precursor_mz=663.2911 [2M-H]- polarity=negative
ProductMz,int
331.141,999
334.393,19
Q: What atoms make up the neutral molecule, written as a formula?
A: C16H20N4O4
Q: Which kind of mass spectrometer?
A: Bruker timsTOF Pro 2
Q: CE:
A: 20 eV
Q: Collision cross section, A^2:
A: 262.9
